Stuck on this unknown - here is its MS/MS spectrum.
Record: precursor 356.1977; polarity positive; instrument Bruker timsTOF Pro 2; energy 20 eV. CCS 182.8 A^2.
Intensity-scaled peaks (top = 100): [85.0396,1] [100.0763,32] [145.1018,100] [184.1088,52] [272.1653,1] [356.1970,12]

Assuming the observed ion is [M+H]+, M is 356.1977 - 1.0073 = 355.1904 Da.
The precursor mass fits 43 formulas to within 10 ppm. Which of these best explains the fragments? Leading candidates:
C13H25N9OS +0.4 ppm, 100%
C20H25N3O3 +2.3 ppm, 100%
C10H23F2N9O3 +3.5 ppm, 100%
C15H26ClN7O +4.8 ppm, 100%
Rather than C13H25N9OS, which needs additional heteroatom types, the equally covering C20H25N3O3 is selected (+2.3 ppm, RDBE 10).
Working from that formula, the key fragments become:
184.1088 C8H14N3O2+, loss of C12H12O
145.1018 C11H13+, loss of C9H13N3O3
100.0763 C5H10NO+, loss of C15H16N2O2
Substructures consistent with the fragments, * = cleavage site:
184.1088 *N1CC(OC)CC1c1nnc(C)o1
145.1018 *C1(C)CCCc2ccccc21
100.0763 *C1CC(OC)CN1*
Solution: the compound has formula C20H25N3O3 and SMILES c1(C)nnc(C2CC(OC)CN2C(=O)C2(C)CCCc3ccccc32)o1.
